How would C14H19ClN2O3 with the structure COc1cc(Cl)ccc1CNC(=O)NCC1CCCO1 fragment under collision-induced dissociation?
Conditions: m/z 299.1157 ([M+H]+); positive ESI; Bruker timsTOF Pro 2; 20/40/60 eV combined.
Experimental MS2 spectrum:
mz=67.0546 relInt=6
mz=84.0812 relInt=6
mz=85.0650 relInt=34
mz=89.0390 relInt=11
mz=90.0463 relInt=4
mz=99.0000 relInt=5
mz=102.0916 relInt=100
mz=125.0157 relInt=43
mz=155.0262 relInt=41
mz=299.1160 relInt=4
